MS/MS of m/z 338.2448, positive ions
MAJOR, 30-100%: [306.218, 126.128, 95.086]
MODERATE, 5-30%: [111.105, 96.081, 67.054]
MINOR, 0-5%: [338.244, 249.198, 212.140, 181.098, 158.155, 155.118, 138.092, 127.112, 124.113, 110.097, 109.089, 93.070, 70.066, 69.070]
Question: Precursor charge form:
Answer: [M+H]+
Question: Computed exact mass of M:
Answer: 337.2365
Question: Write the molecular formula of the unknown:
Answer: C18H31N3O3
Question: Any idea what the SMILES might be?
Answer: COC1(C)CC(N(C)C(=O)NC(C)Cc2c(C)noc2C)C1(C)C
Question: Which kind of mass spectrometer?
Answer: Bruker timsTOF Pro 2
Question: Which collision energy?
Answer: 20/40/60 eV combined
Question: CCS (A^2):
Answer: 177.3
